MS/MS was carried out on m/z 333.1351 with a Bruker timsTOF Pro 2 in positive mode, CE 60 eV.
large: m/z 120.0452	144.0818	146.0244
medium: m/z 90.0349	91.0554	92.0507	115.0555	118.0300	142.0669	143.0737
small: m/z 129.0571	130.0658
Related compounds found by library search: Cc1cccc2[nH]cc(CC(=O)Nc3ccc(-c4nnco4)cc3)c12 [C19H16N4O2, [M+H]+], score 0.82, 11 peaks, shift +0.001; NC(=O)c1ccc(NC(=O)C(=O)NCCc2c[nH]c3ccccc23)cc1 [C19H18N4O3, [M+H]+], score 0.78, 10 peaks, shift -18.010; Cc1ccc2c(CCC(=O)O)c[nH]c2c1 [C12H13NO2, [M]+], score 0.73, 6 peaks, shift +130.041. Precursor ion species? [M+H]+. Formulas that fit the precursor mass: C16H25FO2S2 (-0.5 ppm), C19H16N4O2 (+1.5 ppm), C11H17F5N4O2 (+2.0 ppm), C9H22FN4O6P (+5.2 ppm), C12H21N4O5P (+8.6 ppm); 65 CHNOPSFCl formulas within 10 ppm. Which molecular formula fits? C19H16N4O2. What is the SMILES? c1(-c2ccc(NC(=O)Cc3c[nH]c4cc(C)ccc34)cc2)nnco1.
